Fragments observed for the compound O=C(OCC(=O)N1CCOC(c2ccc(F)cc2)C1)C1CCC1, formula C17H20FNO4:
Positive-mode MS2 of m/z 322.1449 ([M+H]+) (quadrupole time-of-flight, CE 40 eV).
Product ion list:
strong (30-100%): [182.0978 [C10H13FNO+]]
medium (5-30%): [83.0485 [C5H7O+], 103.0396, 123.0613 [C8H8F+], 135.0598 [C9H8F+], 137.0637 [C8H8FN+], 138.0715 [C8H9FN+], 164.0871 [C10H11FN+], 222.0936 [C12H13FNO2+], 240.1041 [C12H15FNO3+]]
weak (0-5%): [103.0533 [C8H7+], 109.0456 [C7H6F+], 147.0610 [C10H8F+], 162.0707 [C10H9FN+]]
Collision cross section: 179.0
